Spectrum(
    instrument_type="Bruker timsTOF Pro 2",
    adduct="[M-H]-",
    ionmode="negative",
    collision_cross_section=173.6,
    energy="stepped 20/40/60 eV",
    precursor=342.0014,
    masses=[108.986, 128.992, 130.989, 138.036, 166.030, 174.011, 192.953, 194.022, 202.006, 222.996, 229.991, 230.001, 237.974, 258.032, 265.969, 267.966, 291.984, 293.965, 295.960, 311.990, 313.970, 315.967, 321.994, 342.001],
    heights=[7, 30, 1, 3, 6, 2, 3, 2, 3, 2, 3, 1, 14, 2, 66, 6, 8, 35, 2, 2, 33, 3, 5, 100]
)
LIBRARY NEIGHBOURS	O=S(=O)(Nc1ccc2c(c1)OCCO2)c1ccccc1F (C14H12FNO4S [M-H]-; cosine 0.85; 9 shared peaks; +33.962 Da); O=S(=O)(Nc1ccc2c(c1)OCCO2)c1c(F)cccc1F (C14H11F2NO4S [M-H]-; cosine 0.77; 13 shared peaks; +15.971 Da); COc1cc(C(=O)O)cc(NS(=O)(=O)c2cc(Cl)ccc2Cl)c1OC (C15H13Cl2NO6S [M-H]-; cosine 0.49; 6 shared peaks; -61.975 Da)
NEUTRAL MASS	343.0081
FORMULA	C14H11ClFNO4S
FRAGMENTS	313.970 C12H6ClFNO4S-; 293.965 C12H5ClNO4S-; 128.992 C6H3ClF-
RDBE	9
NAME	4-chloro-N-(2,3-dihydro-1,4-benzodioxin-6-yl)-2-fluorobenzene-1-sulfonamide
SMILES	O=S(=O)(Nc1ccc2c(c1)OCCO2)c1ccc(Cl)cc1F
